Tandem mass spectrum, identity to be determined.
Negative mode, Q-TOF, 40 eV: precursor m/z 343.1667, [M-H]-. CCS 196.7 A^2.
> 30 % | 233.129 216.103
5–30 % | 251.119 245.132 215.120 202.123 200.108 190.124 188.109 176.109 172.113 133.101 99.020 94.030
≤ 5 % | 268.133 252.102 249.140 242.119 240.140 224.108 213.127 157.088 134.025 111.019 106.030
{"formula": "C19H24N2O4", "smiles": "C#CCC(NC(=O)CNC(=O)c1ccc(C(C)(C)C)cc1)C(=O)OC"}
